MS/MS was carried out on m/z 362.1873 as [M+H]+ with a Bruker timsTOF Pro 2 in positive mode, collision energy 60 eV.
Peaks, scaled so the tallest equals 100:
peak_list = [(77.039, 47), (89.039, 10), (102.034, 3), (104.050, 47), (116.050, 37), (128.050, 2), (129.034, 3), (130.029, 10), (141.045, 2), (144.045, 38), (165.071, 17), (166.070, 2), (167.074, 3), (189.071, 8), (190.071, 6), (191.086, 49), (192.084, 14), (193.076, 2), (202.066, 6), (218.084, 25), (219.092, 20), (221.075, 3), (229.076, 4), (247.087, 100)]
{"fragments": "247.087 C16H11N2O+, 229.076 C16H9N2+, 219.092 C15H11N2+, 218.084 C15H10N2+, 202.066 C15H8N+, 104.050 C7H6N+, 77.039 C6H5+", "formula": "C22H23N3O2", "smiles": "COC1CCN(C(=O)c2cn(-c3ccccc3)nc2-c2ccccc2)CC1"}
